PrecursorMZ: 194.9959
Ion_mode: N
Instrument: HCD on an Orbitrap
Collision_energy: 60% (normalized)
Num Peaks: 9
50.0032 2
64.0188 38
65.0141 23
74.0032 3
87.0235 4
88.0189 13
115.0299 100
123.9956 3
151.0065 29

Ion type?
[M-H]-
Write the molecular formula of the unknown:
C8H5ClN2O2
2D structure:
O=C(O)c1n[nH]c2ccc(Cl)cc12
